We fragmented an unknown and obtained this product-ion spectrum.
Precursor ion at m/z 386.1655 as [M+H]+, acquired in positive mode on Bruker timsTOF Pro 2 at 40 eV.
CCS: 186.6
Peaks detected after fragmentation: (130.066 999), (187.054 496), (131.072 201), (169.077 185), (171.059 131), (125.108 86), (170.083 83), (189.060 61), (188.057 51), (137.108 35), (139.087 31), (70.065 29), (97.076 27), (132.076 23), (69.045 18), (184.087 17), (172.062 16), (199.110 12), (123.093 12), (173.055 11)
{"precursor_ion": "C19H24N5O2S+", "formula": "C19H23N5O2S", "smiles": "CCn1nc(C)c(S(=O)(=O)N2CC(n3ccnc3)Cc3ccccc32)c1C"}
